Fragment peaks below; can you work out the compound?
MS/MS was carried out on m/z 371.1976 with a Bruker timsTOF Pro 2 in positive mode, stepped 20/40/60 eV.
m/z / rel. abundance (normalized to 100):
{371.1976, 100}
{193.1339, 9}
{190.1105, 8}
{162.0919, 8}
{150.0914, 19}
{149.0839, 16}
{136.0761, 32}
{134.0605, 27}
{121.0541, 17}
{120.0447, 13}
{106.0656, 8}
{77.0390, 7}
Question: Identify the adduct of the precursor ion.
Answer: [M+H]+
Question: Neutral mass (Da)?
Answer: 370.1893
Question: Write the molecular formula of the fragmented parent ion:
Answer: C21H27N2O4+
Question: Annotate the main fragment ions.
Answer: 193.1339 C11H17N2O+, 162.0919 C10H12NO+, 150.0914 C9H12NO+, 149.0839 C9H11NO+, 136.0761 C8H10NO+, 134.0605 C8H8NO+, 121.0541 C7H7NO+, 120.0447 C7H6NO+
Question: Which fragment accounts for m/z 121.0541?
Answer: C7H7NO+
Question: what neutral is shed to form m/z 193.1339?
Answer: C10H10O3
Question: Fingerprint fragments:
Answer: 77.0390 = phenyl
Question: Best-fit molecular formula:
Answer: C21H26N2O4
Question: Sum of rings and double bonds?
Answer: 10
Question: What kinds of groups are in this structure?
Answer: amide, methoxy, aniline nitrogen, benzene ring, piperazine
Question: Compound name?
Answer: 2-(2-ethoxyphenoxy)-1-[4-(2-methoxyphenyl)piperazin-1-yl]ethan-1-one
Question: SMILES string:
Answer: CCOc1ccccc1OCC(=O)N1CCN(c2ccccc2OC)CC1
